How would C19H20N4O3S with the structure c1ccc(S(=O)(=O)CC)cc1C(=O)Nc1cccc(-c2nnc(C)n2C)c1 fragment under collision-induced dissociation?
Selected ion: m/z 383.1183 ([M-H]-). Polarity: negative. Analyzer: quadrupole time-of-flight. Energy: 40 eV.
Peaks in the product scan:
strong (>30%): 383.119 290.118 289.110 213.079 169.033 93.002
medium (5-30%): 185.081 139.994
